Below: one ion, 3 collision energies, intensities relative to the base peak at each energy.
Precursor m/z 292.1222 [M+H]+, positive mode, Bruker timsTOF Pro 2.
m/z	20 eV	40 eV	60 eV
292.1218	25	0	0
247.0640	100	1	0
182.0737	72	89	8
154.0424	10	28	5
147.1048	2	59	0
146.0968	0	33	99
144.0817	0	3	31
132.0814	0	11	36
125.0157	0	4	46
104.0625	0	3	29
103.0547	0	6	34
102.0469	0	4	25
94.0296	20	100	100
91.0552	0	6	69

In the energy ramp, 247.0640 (C13H12ClN2O+) starts as the base peak and 94.0296 (C5H4NO+) ends as it.
Fragments	247.0640 C13H12ClN2O+, 182.0737 C10H13ClN+, 154.0424 C8H9ClN+, 147.1048 C10H13N+, 146.0968 C10H12N+, 144.0817 C10H10N+, 132.0814 C9H10N+, 125.0157 C7H6Cl+
Formula	C15H18ClN3O
Smiles	CN(C)CC(NC(=O)c1ccc[nH]1)c1ccc(Cl)cc1
